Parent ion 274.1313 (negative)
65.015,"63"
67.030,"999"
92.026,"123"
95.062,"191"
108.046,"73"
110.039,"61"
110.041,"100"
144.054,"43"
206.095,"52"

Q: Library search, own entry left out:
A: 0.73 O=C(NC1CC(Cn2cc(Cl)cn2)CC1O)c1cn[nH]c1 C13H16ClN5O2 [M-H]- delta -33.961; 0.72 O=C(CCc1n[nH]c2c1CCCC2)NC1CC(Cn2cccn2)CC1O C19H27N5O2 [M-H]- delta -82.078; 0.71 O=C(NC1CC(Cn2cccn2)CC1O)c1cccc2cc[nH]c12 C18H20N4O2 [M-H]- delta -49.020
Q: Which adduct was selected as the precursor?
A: [M-H]-
Q: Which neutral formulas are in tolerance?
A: C13H17N5O2 (+1.3 ppm), C12H22ClN3O2 (-5.4 ppm), C7H19F2N5O4 (-7.0 ppm); 11 CHNOPSFCl formulas within 10 ppm
Q: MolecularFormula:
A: C13H17N5O2
Q: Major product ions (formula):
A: 108.046 C6H6NO-; 95.062 C5H7N2-; 92.026 C4H2N3-; 67.030 C3H3N2-; 65.015 C3HN2-
Q: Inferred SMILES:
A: n1[nH]ccc1C(=O)NC1CCOC1c1cn(C)nc1C
Q: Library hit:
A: N-[(2R,3S)-2-(1,3-dimethyl-1H-pyrazol-4-yl)oxolan-3-yl]-1H-pyrazole-3-carboxamide
Q: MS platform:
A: Bruker timsTOF Pro 2
Q: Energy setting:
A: 40 eV
Q: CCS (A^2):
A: 170.1
